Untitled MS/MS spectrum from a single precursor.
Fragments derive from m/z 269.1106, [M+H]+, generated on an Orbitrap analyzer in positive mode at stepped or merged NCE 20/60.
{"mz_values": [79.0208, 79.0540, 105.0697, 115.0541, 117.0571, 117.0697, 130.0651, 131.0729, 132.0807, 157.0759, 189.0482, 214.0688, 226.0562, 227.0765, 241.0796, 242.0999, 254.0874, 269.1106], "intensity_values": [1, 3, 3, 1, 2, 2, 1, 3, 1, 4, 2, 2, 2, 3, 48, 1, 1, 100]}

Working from [M+H]+: M = 269.1106 - 1.0073 = 268.1033 Da.
There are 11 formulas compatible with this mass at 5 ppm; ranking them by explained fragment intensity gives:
C16H16N2S -0.4 ppm, 99%
C6H14F2N8S +1.1 ppm, 99%
C13H17FN2OS -4.6 ppm, 96%
C8H12N8O3 +0.3 ppm, 83%
C8H20N4O2S2 +2.1 ppm, 79%
Tie-break: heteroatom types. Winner C16H16N2S (-0.4 ppm, RDBE 10); runner-up C6H14F2N8S needs more element kinds.
Annotated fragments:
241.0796 C14H13N2S+, loss of ethylene (C2H4)
79.0540 C6H7+, loss of C10H10N2S
Fragment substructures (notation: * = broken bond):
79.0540 *c1ccc(*)cc1
The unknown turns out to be Pifithrin-Beta; its formula is C16H16N2S and its SMILES is Cc1ccc(-c2cn3c4c(sc3n2)CCCC4)cc1.
